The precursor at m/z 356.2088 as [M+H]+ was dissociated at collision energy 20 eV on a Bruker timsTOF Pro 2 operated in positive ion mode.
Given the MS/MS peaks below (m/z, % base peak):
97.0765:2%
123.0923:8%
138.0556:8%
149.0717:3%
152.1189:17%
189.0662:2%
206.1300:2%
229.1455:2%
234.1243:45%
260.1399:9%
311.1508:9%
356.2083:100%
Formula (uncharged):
C19H25N5O2
SMILES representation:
CCN1C(=O)CC(C(=O)N(C)Cc2ccccn2)C1c1nccn1CC
